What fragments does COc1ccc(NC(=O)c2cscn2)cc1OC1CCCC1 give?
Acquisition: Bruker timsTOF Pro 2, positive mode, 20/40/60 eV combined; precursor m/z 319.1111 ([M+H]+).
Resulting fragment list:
intense (> 30 %) at m/z 111.986 [C4H2NOS+], 251.049 [C11H11N2O3S+].
moderate (5–30 %) at m/z 83.991 [C3H2NS+], 233.038 [C11H9N2O2S+].
